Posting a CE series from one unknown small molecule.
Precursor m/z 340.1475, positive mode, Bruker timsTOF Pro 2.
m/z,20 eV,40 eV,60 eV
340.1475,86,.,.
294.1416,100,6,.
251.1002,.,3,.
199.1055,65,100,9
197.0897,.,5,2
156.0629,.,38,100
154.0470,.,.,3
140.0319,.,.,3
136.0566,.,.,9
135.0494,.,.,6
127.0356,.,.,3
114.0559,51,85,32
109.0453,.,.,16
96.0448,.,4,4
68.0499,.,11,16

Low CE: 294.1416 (C15H18F2N3O+) most intense. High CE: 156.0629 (C8H8F2N+) most intense.
- which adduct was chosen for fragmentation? [M+H]+
- Proposed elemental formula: C16H19F2N3O3
- Any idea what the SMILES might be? O=C(O)C1CCC(C(=O)N2CCN(c3cc(F)ccc3F)CC2)N1
